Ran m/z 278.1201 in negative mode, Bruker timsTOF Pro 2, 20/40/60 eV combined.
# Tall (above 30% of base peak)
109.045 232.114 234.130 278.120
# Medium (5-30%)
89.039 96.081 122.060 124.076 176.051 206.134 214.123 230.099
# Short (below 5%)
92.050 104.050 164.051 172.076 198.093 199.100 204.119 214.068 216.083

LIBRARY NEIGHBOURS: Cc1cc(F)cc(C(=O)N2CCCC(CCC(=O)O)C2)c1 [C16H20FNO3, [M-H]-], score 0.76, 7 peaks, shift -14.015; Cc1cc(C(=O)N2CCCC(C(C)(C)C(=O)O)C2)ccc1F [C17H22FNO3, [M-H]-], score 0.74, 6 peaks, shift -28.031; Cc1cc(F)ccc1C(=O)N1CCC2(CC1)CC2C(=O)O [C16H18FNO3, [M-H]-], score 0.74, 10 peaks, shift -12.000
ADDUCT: [M-H]-
FORMULA: C15H18FNO3
FRAGMENTS: 234.130 C14H17FNO-, 232.114 C14H15FNO-, 109.045 C7H6F-
RDBE: 7
SMILES: Cc1cc(F)cc(C(=O)N2CCCC(C)C2C(=O)O)c1
